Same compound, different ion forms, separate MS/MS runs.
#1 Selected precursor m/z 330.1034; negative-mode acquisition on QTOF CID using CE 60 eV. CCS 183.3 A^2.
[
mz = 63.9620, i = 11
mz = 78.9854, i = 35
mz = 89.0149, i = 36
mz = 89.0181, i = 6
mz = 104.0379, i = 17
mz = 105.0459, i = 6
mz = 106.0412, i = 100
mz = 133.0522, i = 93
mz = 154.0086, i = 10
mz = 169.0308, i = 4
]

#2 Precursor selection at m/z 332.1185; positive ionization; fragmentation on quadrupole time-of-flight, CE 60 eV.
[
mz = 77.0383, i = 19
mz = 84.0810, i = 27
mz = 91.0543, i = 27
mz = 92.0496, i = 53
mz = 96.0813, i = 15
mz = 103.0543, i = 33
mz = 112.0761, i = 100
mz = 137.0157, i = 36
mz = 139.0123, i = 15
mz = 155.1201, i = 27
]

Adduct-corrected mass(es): 331.1107 from 330.1034 as [M-H]-; 331.1112 from 332.1185 as [M+H]+.
1. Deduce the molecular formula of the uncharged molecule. C15H17N5O2S
2. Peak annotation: from the [M-H]- precursor, 133.0522 C6H5N4-, 78.9854 CH3O2S-, 63.9620 O2S-
3. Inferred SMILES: Cc1cc(CNc2ccc3nnc(C)n3n2)ccc1S(C)(=O)=O
